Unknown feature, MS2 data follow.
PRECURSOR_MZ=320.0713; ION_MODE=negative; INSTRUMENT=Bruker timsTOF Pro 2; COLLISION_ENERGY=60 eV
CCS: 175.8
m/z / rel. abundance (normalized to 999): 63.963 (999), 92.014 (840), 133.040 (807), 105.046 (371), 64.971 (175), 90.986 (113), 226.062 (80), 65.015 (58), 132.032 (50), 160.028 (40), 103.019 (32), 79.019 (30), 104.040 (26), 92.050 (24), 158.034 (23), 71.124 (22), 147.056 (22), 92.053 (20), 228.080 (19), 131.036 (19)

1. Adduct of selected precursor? [M-H]-
2. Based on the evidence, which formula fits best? C14H15N3O4S
3. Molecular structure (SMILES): C12CN(C(=O)c3cc(-c4ccco4)[nH]n3)CC1CCS2(=O)=O
